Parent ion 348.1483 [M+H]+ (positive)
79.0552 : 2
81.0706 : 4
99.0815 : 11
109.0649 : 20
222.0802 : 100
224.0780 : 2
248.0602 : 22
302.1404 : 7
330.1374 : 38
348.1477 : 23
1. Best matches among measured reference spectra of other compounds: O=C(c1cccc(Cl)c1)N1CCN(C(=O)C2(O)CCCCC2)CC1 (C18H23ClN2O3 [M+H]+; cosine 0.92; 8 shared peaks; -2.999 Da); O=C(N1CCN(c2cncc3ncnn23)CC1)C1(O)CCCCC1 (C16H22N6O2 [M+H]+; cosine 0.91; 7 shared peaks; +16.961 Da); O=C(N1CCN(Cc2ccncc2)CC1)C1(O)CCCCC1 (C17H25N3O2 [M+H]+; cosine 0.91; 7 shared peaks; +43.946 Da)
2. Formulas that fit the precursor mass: C18H22ClN3O2 (+2.8 ppm), C11H24F2N3O5P (-3.3 ppm), C9H26N5O5PS (+5.2 ppm); 65 CHNOPSFCl formulas within 10 ppm
3. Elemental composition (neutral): C18H22ClN3O2
4. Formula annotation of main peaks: 330.1374 C18H21ClN3O+, 248.0602 C12H11ClN3O+, 222.0802 C11H13ClN3+
5. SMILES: N#Cc1ccc(N2CCN(C(=O)C3(O)CCCCC3)CC2)c(Cl)c1
6. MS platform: Bruker timsTOF Pro 2
7. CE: 20 eV
8. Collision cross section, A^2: 188.2
